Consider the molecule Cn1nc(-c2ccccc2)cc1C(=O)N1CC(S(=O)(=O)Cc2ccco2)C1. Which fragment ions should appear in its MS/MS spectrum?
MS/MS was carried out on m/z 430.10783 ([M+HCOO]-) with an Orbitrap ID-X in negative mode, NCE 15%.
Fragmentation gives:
```text
(44.99765, 21);
(63.96186, 14) O2S-;
(64.96966, 2) HO2S-;
(144.99573, 16);
(242.09248, 16);
(304.07513, 100) C14H14N3O3S-;
(320.13953, 5);
(384.10135, 68) C19H18N3O4S-
```
